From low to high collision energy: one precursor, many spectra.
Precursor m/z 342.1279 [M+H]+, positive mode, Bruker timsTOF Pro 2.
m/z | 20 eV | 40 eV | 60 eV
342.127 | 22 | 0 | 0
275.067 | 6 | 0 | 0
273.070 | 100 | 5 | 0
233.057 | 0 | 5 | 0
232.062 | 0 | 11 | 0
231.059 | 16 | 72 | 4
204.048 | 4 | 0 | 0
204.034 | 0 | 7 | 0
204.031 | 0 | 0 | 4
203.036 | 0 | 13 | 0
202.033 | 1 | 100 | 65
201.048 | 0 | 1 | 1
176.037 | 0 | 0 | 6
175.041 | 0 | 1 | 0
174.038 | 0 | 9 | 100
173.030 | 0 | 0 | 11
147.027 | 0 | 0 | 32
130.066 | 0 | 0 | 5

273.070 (C14H13N2O2S+) dominates at low energy and 174.038 (C10H8NS+) at high energy.
Formula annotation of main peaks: 273.070 C14H13N2O2S+; 231.059 C12H11N2OS+; 202.033 C11H8NOS+; 174.038 C10H8NS+; 173.030 C10H7NS+
Neutral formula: C18H19N3O2S
Give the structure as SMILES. c1cc(-c2cccs2)nc(C)c1C(=O)N1CCC(=O)N2CCCC21
